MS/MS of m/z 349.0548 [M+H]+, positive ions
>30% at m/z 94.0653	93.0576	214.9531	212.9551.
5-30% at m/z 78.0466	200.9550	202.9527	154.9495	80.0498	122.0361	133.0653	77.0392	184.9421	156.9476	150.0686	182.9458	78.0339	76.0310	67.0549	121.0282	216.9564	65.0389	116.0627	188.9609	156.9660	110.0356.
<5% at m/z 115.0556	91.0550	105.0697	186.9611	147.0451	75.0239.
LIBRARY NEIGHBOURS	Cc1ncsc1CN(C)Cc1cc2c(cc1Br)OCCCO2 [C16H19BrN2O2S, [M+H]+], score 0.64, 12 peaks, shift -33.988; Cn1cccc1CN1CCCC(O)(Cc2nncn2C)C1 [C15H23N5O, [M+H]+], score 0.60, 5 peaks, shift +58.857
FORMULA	C16H17BrN2O2
FRAGMENTS	212.9551 C8H6BrO2+, 200.9550 C7H6BrO2+, 154.9495 C6H4Br+, 133.0653 C9H9O+, 94.0653 C6H8N+, 93.0576 C6H7N+, 80.0498 C5H6N+, 77.0392 C6H5+
DIAGNOSTIC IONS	77.0392 = phenyl
SMILES	n1cccc(CNCc2cc(Br)c3c(c2)OCCCO3)c1
INSTRUMENT	Bruker timsTOF Pro 2
COLLISION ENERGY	60 eV
CCS	175.2
